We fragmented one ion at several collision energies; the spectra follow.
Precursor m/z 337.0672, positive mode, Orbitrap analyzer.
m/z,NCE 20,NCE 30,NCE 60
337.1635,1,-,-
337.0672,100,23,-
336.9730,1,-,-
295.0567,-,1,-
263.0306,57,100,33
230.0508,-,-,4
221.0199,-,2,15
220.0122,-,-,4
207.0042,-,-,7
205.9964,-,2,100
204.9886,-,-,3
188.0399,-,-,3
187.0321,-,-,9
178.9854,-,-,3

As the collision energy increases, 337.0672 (C15H17N2O3S2+) gives way to 205.9964 (C9H6N2S2+) as the dominant ion.
Adduct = [M+H]+
Formula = C15H16N2O3S2
Smiles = CCOC(=O)C1CCc2sc3ncnc(SCC(C)=O)c3c21
